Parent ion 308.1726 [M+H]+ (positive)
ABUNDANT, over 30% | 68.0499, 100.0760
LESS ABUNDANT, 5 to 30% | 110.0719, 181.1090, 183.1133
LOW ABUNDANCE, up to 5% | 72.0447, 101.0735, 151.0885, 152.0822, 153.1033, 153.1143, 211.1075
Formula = C14H21N5O3
Smiles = COC1CNC(C(=O)N2CCN(c3cnn(C)c3)C(=O)C2)C1
Name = 4-[(2S,4S)-4-methoxypyrrolidine-2-carbonyl]-1-(1-methyl-1H-pyrazol-4-yl)piperazin-2-one
Instrument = Bruker timsTOF Pro 2
Collision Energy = 40 eV
Ccs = 176.8
